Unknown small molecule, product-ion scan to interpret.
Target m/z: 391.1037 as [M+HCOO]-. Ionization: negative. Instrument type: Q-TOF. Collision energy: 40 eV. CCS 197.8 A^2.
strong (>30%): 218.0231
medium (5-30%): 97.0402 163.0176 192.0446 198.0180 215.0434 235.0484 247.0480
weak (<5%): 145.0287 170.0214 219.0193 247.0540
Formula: C14H14F4N4O2
Smiles: Cc1noc(CCNC(=O)NCc2ccc(F)cc2C(F)(F)F)n1
